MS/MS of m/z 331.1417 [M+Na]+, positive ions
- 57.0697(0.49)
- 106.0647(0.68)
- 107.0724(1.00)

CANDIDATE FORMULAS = C19H20N2O2 (0.0 ppm), C11H22ClFN6O (-0.9 ppm), C14H23F3N2S (-3.0 ppm), C16H21FN2O3 (-3.7 ppm); 13 CHNOPSFCl formulas within 5 ppm
FORMULA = C19H20N2O2
FRAGMENTS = 107.0724 C7H9N+, 106.0647 C7H8N+, 57.0697 C4H9+
SMILES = O=C(CCc1ccccc1)Nc1cccc(N2CCCC2=O)c1
INSTRUMENT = Orbitrap ID-X
COLLISION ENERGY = NCE 60
